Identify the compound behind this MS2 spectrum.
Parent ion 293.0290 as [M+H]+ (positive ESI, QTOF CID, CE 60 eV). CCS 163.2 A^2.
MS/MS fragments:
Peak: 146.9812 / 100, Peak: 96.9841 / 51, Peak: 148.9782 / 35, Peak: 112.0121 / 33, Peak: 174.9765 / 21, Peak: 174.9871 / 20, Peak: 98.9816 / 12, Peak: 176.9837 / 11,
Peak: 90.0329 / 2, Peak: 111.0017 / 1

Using [M+H]+, the arithmetic 293.0290 - 1.0073 gives 292.0217 Da for M.
Accurate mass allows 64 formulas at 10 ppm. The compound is C14H7ClF2N2O (+0.8 ppm, 11 rings plus double bonds).
The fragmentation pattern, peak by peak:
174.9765 C7H2ClF2O+, loss of C7H6N2
146.9812 C6H2ClF2+, loss of C8H6N2O
112.0121 C6H2F2+, loss of C8H6ClN2O
Matched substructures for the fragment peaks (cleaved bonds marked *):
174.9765 *C(=O)c1cc(F)c(F)cc1Cl
146.9812 *c1cc(F)c(F)cc1Cl
112.0121 *c1cc(F)c(F)cc1*
These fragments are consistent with 2-chloro-N-(4-cyanophenyl)-4,5-difluorobenzamide, C14H7ClF2N2O (N#Cc1ccc(NC(=O)c2cc(F)c(F)cc2Cl)cc1).
